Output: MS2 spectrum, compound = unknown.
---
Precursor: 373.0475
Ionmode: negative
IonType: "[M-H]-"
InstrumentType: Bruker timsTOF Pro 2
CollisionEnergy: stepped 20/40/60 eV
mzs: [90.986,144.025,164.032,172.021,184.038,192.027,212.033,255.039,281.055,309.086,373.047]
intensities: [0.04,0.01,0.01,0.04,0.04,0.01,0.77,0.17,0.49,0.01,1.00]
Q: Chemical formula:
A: C15H13F3N2O4S
Q: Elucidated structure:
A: O=C(c1cc2ccc(C(F)(F)F)cc2[nH]c1=O)N1CCS(=O)(=O)CC1
